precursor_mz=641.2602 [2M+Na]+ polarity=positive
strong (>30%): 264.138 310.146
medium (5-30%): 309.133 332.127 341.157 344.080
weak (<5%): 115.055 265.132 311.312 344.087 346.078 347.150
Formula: C19H19NO3
Suggested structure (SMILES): CC(C(=O)O)c1cccc(NC(=O)c2cccc3c2CCC3)c1
Exam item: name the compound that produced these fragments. 2-[3-(2,3-dihydro-1H-indene-4-amido)phenyl]propanoic acid
Which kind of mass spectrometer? Bruker timsTOF Pro 2
CE: 20/40/60 eV combined
CCS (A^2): 239.6
